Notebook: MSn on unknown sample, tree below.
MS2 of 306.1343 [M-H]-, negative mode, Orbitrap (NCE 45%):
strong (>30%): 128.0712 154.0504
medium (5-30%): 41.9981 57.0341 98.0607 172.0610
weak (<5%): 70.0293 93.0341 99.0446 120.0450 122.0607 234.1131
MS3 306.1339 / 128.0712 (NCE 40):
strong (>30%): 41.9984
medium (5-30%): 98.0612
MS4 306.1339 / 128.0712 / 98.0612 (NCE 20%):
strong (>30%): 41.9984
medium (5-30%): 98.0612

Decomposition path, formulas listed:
C16H20NO5-, minus C10H10O3 gives C6H10NO2-, minus CH2O gives C5H8NO-
Based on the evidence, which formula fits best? C16H21NO5
What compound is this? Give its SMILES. CCOc1ccccc1CNC(=O)C1CC(C)C(C(=O)O)O1
